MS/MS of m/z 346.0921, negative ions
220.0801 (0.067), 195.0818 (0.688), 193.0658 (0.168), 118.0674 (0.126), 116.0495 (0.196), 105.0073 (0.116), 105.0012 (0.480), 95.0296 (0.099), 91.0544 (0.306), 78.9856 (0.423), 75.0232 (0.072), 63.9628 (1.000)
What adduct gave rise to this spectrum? [M-H]-
Neutral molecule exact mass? 347.0991
State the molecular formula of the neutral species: C18H18FNO3S
Best-matching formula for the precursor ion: C18H17FNO3S-
Annotated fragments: 105.0012 C3H5O2S-; 78.9856 CH3O2S-; 63.9628 O2S-
Connectivity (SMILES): c1cccc(CC(NC(=O)C2CCS2(=O)=O)c2ccccc2F)c1
Instrument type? Bruker timsTOF Pro 2
Which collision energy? 60 eV
CCS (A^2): 178.3
